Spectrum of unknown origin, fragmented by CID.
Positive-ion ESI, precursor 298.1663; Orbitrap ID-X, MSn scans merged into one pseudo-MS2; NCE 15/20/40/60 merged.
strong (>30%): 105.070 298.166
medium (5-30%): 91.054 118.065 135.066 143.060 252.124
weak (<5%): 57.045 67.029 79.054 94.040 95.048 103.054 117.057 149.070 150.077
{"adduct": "[M+H]+", "formula": "C16H19N5O", "smiles": "CCOCc1ccccc1CNc1ccc2nc(C)nn2n1", "name": "N-{[2-(ethoxymethyl)phenyl]methyl}-2-methyl-[1,2,4]triazolo[1,5-b]pyridazin-6-amine"}
